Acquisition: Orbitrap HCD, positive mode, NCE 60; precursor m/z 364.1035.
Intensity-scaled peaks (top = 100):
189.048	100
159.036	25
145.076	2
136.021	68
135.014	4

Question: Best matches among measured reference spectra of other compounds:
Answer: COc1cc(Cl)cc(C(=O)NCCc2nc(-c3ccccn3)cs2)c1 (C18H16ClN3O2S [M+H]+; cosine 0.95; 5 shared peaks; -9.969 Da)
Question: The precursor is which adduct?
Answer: [M+H]+
Question: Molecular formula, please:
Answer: C16H15F2N5OS
Question: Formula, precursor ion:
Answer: C16H16F2N5OS+
Question: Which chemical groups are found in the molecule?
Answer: amide; pyridine; pyrazole; thiazole
Question: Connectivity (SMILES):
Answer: Cn1ncc(C(=O)NCCc2nc(-c3ccccn3)cs2)c1C(F)F
